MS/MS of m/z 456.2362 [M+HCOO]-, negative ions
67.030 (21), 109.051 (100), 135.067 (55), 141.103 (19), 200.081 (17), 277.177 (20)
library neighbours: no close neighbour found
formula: C21H29N7O2
precursor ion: C22H30N7O4-
fragments: 277.177 C13H21N6O-; 200.081 C9H8N6-; 67.030 C3H3N2-
smiles: CC(C)NC(=O)CN1CCN(c2ncc(C(=O)NCc3ccccc3)c(N)n2)CC1
name: 4-AMINO-N-BENZYL-2-(4-{[(PROPAN-2-YL)CARBAMOYL]METHYL}PIPERAZIN-1-YL)PYRIMIDINE-5-CARBOXAMIDE
instrument: Orbitrap ID-X
collision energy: NCE 60
